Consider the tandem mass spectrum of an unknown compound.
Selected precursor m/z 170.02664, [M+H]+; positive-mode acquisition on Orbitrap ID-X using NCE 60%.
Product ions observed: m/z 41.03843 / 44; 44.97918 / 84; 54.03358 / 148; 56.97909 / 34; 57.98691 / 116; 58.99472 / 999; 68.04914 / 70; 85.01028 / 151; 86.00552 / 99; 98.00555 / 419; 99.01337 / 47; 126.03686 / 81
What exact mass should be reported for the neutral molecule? 169.0197. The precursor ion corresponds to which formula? C7H8NO2S+. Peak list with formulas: 126.03686 C6H8NS+, 98.00555 C4H4NS+, 86.00552 C3H4NS+. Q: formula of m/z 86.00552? C3H4NS+. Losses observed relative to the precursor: CO2 (carbon dioxide) to 126.03686. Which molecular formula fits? C7H7NO2S. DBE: 5. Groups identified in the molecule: carboxylic acid, thiazole. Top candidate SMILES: O=C(O)c1cnc(C2CC2)s1.
